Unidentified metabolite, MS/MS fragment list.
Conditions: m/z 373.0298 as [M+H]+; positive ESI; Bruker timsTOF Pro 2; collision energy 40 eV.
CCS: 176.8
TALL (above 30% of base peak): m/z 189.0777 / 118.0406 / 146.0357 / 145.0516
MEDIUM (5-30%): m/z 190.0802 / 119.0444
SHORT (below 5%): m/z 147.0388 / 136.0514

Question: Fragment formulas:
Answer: 189.0777 C9H9N4O+, 146.0357 C7H4N3O+, 118.0406 C6H4N3+
Question: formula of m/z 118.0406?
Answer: C6H4N3+
Question: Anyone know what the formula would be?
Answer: C16H13BrN4O2
Question: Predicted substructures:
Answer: amide; benzene ring; pyridine; imidazole; aryl bromide
Question: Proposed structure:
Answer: O=C(c1ccc2nc[nH]c2n1)N1CCOc2ccc(Br)cc2C1
Question: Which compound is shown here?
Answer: 7-bromo-4-{3H-imidazo[4,5-b]pyridine-5-carbonyl}-2,3,4,5-tetrahydro-1,4-benzoxazepine
